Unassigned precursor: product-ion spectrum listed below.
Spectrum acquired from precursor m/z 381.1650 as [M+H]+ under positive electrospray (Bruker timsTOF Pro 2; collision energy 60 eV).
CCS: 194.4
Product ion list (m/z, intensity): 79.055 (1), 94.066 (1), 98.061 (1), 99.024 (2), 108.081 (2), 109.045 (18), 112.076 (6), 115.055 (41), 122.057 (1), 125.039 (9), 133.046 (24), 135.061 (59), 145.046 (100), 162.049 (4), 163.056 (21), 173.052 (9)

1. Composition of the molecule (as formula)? C19H25FN2O3S
2. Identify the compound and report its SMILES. C12(CCS(=O)(=NC)CC1)CN(C(=O)C1CC1c1cccc(F)c1)CCO2
